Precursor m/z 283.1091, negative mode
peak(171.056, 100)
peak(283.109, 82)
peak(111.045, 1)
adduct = [M-H]-
formula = C16H16N2O3
groups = carboxylic acid, amide, benzene ring, pyridine
smiles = O=C(O)CC(NC(=O)c1ccc2ncccc2c1)C1CC1
instrument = Bruker timsTOF Pro 2
collision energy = 20/40 eV combined
ccs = 172.4
